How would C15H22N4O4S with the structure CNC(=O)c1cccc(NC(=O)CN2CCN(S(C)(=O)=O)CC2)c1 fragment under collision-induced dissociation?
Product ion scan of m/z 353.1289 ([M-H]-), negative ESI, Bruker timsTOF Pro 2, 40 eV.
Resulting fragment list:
mz,intensity,formula
275.152,678,C14H19N4O2-
246.125,281,C13H16N3O2-
232.107,79,C12H14N3O2-
177.068,99,C9H9N2O2-
175.055,83,
175.051,290,
149.072,999,C8H9N2O-
118.029,177,C7H4NO-
93.996,483,CH4NO2S-
92.050,114,C6H6N-
78.985,85,CH3O2S-
78.973,105,HNO2S-
